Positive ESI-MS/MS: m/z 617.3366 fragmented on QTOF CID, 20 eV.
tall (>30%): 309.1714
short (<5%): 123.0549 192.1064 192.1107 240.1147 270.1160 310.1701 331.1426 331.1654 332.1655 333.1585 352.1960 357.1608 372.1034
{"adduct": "[2M+H]+", "neutral_mass": "308.1637", "formula": "C18H20N4O", "precursor_ion": "C36H41N8O2+", "smiles": "Cc1[nH]nc(C(=O)N2CCCC2C(C#N)c2ccccc2)c1C"}
